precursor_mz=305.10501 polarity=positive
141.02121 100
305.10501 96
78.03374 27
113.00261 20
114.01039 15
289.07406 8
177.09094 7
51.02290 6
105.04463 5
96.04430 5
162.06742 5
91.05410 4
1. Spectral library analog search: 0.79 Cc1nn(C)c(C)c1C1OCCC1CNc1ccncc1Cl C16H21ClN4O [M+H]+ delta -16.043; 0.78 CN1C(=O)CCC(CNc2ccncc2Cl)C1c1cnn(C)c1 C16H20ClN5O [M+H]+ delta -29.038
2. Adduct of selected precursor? [M+H]+
3. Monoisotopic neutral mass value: 304.0979
4. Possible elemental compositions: C11H22F2O3S2 (-0.4 ppm), C16H17ClN2O2 (-0.4 ppm), C12H15F3N4S (+2.6 ppm), C11H20ClF3N2S (-3.4 ppm), C10H21FO7S (-4.8 ppm); 24 CHNOPSFCl formulas within 5 ppm
5. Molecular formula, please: C16H17ClN2O2
6. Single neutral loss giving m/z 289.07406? CH4
7. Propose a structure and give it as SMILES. COc1cc2c(cc1OC)CN(c1ccncc1Cl)CC2
8. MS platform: Orbitrap ID-X, MSn scans merged into one pseudo-MS2
9. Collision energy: NCE 20/40/45/60 merged
